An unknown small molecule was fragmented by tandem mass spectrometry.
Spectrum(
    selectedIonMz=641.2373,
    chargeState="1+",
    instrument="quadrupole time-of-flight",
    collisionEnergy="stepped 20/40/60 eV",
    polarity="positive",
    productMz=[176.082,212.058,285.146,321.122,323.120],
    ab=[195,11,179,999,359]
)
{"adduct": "[2M+H]+", "formula": "C14H17ClN6O", "smiles": "N1(c2cn[nH]c(=O)c2Cl)CCC(c2nncn2C2CC2)CC1"}
